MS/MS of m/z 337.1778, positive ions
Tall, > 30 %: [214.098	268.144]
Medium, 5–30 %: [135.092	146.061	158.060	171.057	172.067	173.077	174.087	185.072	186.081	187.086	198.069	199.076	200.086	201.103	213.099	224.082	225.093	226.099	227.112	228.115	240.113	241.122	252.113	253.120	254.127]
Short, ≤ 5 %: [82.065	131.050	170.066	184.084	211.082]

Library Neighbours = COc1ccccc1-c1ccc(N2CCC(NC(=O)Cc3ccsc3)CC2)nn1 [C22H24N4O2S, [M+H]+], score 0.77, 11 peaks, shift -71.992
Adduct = [M+H]+
Candidate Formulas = C15H29FN2OS2 (0.0 ppm), C16H29ClO5 (+0.5 ppm), C18H20N6O (+2.0 ppm), C13H20F4N6 (+5.8 ppm), C11H25N6O4P (+9.0 ppm); 41 CHNOPSFCl formulas within 10 ppm
Formula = C18H20N6O
Fragments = 268.144 C16H18N3O+; 254.127 C15H16N3O+; 252.113 C15H14N3O+; 240.113 C14H14N3O+; 226.099 C13H12N3O+; 214.098 C12H12N3O+; 187.086 C11H11N2O+; 185.072 C11H9N2O+
Smiles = COc1ccccc1-c1ccc(N2CCC(n3ccnn3)CC2)nn1
Instrument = Bruker timsTOF Pro 2
Collision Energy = 40 eV
Ccs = 179.8
